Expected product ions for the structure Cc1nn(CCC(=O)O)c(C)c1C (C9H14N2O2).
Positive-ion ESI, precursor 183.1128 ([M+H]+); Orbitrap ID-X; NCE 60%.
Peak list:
strong (>30%): 55.018 111.091
medium (5-30%): 42.034 55.054 56.049 57.070 70.065 123.091
